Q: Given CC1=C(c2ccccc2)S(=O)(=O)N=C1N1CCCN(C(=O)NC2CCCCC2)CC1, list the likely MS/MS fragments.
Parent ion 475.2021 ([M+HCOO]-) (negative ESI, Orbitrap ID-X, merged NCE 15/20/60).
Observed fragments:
mz: 44.998, int: 100
mz: 221.038, int: 3
mz: 240.149, int: 2
mz: 304.111, int: 24 = C15H18N3O2S-
mz: 429.195, int: 8 = C22H29N4O3S-
